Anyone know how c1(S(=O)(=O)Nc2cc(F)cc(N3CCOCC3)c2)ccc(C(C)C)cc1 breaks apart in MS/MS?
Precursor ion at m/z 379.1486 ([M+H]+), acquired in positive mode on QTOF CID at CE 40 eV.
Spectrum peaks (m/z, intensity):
- ABUNDANT, over 30%: 169.091, 196.101
- LESS ABUNDANT, 5 to 30%: 138.062, 152.075, 165.083, 168.083, 181.078, 379.151
